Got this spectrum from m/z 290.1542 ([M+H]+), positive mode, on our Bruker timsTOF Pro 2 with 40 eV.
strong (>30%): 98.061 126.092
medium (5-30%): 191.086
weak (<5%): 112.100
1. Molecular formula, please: C12H23N3O3S
2. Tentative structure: CS(=O)(=O)N1CCN(CCNC(=O)C2CCC2)CC1
